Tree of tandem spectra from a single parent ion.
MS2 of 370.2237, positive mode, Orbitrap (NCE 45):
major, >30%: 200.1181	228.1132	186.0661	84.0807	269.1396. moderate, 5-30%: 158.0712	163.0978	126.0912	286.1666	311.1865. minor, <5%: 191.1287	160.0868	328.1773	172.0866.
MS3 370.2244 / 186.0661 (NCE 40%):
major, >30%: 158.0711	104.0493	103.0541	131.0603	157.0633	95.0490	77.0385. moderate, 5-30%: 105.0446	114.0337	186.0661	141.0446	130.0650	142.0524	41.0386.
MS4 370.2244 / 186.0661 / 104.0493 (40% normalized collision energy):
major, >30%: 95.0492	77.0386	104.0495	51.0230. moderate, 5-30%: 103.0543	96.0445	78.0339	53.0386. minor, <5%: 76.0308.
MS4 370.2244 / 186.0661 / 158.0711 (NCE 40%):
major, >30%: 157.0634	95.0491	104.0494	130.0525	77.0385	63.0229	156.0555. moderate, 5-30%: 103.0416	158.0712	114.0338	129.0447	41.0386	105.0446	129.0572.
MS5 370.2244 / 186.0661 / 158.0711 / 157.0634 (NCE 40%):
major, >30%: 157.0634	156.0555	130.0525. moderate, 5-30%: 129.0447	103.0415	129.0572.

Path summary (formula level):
C20H28N5O2+, minus C10H20N2O gives C10H8N3O+, minus CO gives C9H8N3+, minus H gives C9H7N3+
ADDUCT	[M+H]+
FORMULA	C20H27N5O2
SMILES	CC(=O)NC1CCCN(C(=O)c2cc(C3CC3)nc3c2cnn3C(C)C)C1
